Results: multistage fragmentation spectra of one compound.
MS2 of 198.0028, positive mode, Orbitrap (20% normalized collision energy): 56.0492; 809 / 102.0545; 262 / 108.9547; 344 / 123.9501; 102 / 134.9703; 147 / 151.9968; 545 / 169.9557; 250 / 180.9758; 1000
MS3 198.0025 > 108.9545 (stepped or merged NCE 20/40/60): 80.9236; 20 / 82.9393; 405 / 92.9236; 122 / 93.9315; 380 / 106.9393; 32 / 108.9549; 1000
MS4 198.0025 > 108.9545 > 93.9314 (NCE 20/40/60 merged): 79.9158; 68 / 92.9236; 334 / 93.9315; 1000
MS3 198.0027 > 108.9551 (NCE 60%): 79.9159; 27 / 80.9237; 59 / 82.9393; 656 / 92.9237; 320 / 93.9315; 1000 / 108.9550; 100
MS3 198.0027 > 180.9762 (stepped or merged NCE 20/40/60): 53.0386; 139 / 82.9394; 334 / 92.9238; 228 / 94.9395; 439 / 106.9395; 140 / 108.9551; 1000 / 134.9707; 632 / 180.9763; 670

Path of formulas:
C5H12NO2Se+ -(C3H7NO2)-> C2H5Se+ -(CH3)-> CH2Se+
C5H12NO2Se+ -(H3N)-> C5H9O2Se+
1. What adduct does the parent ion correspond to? [M+H]+
2. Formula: C5H11NO2Se
3. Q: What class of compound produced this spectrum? Amino acids, peptides, and analogues
4. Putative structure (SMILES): C[Se]CCC(N)C(=O)O
5. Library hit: L-selenomethionine
6. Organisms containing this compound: Homo sapiens, Allium sativum
